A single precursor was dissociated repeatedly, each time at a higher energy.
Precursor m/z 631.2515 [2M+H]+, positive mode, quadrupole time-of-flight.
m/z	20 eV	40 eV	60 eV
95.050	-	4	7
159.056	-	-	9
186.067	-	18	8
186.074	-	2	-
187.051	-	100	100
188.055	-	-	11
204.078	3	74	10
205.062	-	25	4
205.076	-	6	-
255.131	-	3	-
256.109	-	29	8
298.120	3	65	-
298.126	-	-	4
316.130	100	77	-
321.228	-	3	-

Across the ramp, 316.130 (C16H18N3O4+) is the base peak at the low end and 187.051 (C10H7N2O2+) at the high end.
Formula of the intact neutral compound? C16H17N3O4. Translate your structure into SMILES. O=C(O)CC1(NC(=O)c2cccc(-n3cc[nH]c3=O)c2)CCC1.
